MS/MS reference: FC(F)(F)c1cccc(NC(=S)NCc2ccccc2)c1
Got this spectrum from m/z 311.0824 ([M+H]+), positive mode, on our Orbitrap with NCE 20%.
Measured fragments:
311.0824:48[C15H14F3N2S+] 187.0478:10 162.0525:18[C7H7F3N+] 108.0807:5[C7H10N+] 91.0541:100[C7H7+]
